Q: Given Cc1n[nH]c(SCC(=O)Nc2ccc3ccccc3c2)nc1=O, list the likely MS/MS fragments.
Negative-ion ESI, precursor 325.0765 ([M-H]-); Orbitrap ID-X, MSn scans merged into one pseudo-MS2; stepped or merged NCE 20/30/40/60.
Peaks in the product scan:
    167.061 / 100
    251.092 / 58
    41.014 / 31
    57.975 / 23 = CNS-
    182.002 / 22 = C6H4N3O2S-
    156.023 / 14 = C5H6N3OS-
    142.007 / 11 = C4H4N3OS-
    97.970 / 8
    41.998 / 7 = CNO-
    142.066 / 7
    140.050 / 5
    72.975 / 5 = C2HOS-
